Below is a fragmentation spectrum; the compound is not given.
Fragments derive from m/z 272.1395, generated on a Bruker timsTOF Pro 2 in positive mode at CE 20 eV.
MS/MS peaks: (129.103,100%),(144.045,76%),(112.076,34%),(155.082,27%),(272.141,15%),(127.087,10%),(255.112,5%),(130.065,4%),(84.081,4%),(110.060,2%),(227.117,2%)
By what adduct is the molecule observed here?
[M+H]+
So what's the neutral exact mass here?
271.1321
Give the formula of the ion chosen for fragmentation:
C15H18N3O2+
Dominant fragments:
255.112 C15H15N2O2+, 155.082 C7H11N2O2+, 144.045 C9H6NO+, 129.103 C6H13N2O+, 127.087 C6H11N2O+, 112.076 C6H10NO+, 84.081 C5H10N+
What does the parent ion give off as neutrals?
H3N (ammonia) to 255.112
Which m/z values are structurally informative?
84.081 = tetrahydropyridinium (piperidine type)
Formula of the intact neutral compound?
C15H17N3O2
What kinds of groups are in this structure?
amide; benzene ring; indole; piperidine
Structure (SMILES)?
NC(=O)C1CCN(C(=O)c2cc3ccccc3[nH]2)CC1
